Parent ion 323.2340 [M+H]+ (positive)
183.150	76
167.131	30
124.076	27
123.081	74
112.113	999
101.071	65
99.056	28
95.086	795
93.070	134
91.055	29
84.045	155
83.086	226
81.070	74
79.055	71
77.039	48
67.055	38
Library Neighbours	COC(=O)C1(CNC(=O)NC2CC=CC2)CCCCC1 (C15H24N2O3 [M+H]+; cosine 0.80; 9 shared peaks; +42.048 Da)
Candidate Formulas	C17H35ClO3 (-2.3 ppm), C18H30N2O3 (+3.4 ppm), C16H27FN6 (-4.3 ppm), C15H34N2O3S (-7.1 ppm), C11H27FN8O2 (+8.1 ppm); 15 CHNOPSFCl formulas within 10 ppm
Formula	C18H30N2O3
Fragments	112.113 C7H14N+; 95.086 C7H11+; 93.070 C7H9+; 84.045 C4H6NO+; 83.086 C6H11+
Groups	amide; lactam; alcohol
Smiles	C1(N2CCC(NC(=O)CC3(O)CCCCC3)C2=O)CCCCC1
Instrument	Bruker timsTOF Pro 2
Collision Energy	60 eV
